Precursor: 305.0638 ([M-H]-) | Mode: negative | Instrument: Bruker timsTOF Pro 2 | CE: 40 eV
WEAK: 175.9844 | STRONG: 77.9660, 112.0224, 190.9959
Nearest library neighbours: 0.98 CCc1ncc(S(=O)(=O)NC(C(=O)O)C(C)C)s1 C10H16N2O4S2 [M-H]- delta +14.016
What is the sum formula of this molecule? C11H18N2O4S2
Annotate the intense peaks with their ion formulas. 190.9959 C5H7N2O2S2-; 112.0224 C5H6NS-; 77.9660 NO2S-
Neutral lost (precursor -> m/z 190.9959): C6H10O2
Which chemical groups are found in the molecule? carboxylic acid; sulfonamide; thiazole
What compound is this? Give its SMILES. CCc1ncc(S(=O)(=O)NC(CC(C)C)C(=O)O)s1
